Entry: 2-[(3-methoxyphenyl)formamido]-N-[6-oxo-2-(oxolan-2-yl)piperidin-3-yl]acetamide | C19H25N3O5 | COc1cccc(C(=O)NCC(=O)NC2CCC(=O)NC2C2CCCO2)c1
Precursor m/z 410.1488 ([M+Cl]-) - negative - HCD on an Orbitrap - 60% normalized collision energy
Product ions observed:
190.0503	999
41.9981	874
207.0771	552
146.0601	524
